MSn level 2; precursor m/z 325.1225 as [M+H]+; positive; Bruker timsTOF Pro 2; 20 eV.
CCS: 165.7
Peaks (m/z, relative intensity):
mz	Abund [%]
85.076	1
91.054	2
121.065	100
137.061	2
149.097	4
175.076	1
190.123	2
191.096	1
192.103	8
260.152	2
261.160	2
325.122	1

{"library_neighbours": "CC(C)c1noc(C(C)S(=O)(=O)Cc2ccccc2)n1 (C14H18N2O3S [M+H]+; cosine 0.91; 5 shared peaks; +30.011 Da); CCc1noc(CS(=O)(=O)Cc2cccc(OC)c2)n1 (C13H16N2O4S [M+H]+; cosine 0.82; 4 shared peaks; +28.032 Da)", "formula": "C15H20N2O4S", "smiles": "CCCc1noc(C(C)S(=O)(=O)Cc2cccc(OC)c2)n1"}
